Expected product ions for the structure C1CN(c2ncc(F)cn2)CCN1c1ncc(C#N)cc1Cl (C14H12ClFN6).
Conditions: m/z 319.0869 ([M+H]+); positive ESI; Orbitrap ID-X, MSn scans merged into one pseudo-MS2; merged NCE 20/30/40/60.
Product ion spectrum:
#peak_mz, RA, ion
319.0867, 19, C14H13ClFN6+
180.9842, 11, 
180.0322, 100, C8H7ClN3+
162.9735, 6, 
155.0005, 7, 
154.0165, 8, C6H5ClN3+
153.0212, 17, C7H6ClN2+
144.0555, 7, C8H6N3+
140.0617, 28, C6H7FN3+
136.9900, 5, C6H2ClN2+
133.0758, 9, C8H9N2+
118.0399, 5, C6H4N3+
113.0507, 4, 
109.9791, 4, C5HClN+
